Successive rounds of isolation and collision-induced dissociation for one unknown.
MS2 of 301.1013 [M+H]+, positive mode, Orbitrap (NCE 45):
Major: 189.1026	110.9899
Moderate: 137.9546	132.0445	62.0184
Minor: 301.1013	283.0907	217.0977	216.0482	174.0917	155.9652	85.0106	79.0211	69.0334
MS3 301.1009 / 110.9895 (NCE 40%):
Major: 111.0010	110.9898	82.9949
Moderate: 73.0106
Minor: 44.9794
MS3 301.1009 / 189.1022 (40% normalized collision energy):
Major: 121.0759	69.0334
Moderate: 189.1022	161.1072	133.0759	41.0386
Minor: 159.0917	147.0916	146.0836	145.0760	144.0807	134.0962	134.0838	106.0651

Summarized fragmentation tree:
C16H17N2O2S+, minus C11H14N2O gives C5H3OS+
C16H17N2O2S+, minus C5H4OS gives C11H13N2O+
Formula	C16H16N2O2S
Smiles	Cc1cc(NC(=O)c2ccsc2)ccc1N1CCCC1=O
